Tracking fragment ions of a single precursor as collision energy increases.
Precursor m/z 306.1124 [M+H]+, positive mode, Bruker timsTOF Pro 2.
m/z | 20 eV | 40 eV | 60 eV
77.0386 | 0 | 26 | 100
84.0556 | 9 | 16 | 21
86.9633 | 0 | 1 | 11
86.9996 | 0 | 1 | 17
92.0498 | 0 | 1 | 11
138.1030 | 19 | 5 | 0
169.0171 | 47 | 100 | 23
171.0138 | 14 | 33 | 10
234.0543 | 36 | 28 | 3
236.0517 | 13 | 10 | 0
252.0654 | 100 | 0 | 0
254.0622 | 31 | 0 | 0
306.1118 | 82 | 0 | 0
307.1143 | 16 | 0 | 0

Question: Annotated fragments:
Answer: 252.0654 C10H11ClN5O+, 234.0543 C10H9ClN5+, 169.0171 C7H6ClN2O+, 138.1030 C7H12N3+, 92.0498 C6H6N+, 84.0556 C3H6N3+
Question: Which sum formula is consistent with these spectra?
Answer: C14H16ClN5O
Question: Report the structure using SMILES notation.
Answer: O=C(Nc1ccnn1CC1CC1)c1[nH]nc(C2CC2)c1Cl
